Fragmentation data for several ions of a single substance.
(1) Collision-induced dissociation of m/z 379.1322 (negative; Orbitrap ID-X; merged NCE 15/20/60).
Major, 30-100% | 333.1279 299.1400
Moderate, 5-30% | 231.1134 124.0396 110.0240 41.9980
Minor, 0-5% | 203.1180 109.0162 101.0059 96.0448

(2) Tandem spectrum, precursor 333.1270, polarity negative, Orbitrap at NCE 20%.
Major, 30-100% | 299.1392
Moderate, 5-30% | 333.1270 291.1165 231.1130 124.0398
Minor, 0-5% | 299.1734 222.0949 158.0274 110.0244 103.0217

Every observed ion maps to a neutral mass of 334.1340 from 379.1322 as [M+HCOO]-; 334.1343 from 333.1270 as [M-H]-.
{"formula": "C17H22N2O3S", "fragments": "from the [M-H]- precursor, 299.1392 C17H19N2O3-; 291.1165 C15H19N2O2S-; 231.1130 C13H15N2O2-; 124.0398 C6H6NO2-", "smiles": "CCCCc1ccc(NC(=O)CN2C(=O)CSC(C)C2=O)cc1"}
